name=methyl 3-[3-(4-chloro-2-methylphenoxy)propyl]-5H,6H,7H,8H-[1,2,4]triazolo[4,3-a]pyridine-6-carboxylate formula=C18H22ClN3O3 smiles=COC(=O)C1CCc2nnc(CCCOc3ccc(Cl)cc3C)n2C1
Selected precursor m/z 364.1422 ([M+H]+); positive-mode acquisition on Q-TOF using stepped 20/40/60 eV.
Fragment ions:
{(364.143 100)(C18H23ClN3O3+) (136.087 65)(C7H10N3+) (195.101 44) (164.119 18)(C9H14N3+) (222.124 10)(C11H16N3O2+) (162.103 4)(C9H12N3+) (190.098 2)(C10H12N3O+)}
